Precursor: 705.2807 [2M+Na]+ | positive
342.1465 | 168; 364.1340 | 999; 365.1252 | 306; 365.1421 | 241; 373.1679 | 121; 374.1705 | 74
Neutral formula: C15H18F3N5O
Write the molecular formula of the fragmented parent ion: C30H36F6N10NaO2+
Which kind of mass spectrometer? Bruker timsTOF Pro 2
Collision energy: 20/40 eV combined
CCS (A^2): 263.5
